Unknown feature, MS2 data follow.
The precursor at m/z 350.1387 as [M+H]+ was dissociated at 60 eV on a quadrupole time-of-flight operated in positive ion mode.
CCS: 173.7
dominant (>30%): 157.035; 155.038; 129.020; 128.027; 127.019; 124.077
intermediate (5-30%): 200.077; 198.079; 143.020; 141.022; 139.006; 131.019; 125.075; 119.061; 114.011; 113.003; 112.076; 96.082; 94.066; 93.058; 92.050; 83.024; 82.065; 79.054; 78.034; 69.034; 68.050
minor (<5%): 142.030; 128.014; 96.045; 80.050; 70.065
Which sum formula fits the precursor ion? C16H21ClN5O2+. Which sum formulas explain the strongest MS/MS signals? 155.038 C7H8ClN2+; 141.022 C6H6ClN2+; 124.077 C7H10NO+; 119.061 C7H7N2+; 82.065 C5H8N+. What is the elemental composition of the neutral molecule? C16H20ClN5O2. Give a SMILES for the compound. Cc1noc(CCCC(=O)N2CCN(c3ccncc3Cl)CC2)n1. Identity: 1-[4-(3-chloropyridin-4-yl)piperazin-1-yl]-4-(3-methyl-1,2,4-oxadiazol-5-yl)butan-1-one.
